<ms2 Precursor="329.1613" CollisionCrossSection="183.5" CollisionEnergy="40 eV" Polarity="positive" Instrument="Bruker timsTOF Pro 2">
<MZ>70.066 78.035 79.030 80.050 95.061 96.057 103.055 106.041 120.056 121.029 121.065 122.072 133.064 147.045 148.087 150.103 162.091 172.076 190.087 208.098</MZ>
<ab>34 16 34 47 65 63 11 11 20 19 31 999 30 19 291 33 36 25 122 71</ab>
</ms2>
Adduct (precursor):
[M+H]+
Neutral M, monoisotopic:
328.1535
Composition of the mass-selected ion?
C17H21N4O3+
Which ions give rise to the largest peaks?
208.098 C11H14NO3+; 190.087 C11H12NO2+; 162.091 C10H12NO+; 148.087 C8H10N3+; 122.072 C6H8N3+; 96.057 C4H6N3+; 95.061 C5H7N2+; 80.050 C5H6N+
Composition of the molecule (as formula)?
C17H20N4O3
SMILES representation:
O=C(O)c1cccc(OCCN2CCN(c3ncccn3)CC2)c1
State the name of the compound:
3-{2-[4-(pyrimidin-2-yl)piperazin-1-yl]ethoxy}benzoic acid
